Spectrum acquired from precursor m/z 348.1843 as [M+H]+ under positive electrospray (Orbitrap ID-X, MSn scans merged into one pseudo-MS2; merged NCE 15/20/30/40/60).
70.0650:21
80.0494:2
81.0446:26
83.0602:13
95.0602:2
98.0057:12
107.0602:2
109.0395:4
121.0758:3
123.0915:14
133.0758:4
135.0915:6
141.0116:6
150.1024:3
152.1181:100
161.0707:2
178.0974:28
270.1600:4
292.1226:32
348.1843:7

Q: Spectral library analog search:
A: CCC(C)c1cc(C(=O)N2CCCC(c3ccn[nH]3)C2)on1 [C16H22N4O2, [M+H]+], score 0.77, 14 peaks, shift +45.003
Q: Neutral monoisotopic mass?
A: 347.1780
Q: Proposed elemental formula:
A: C17H25N5OS
Q: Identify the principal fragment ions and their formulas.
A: 292.1226 C13H18N5OS+, 178.0974 C9H12N3O+, 152.1181 C8H14N3+, 81.0446 C4H5N2+, 70.0650 C4H8N+
Q: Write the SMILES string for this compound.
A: CC(C)(C)n1cncc1C1CCCN(C(=O)NCc2nccs2)C1
